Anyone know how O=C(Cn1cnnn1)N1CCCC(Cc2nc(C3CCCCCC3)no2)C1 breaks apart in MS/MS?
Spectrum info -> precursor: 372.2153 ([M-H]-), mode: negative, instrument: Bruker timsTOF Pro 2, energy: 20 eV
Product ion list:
large (>30%)	344.2099, 262.1932, 372.2169, 317.1993
small (<5%)	179.1185, 111.0929, 290.1872
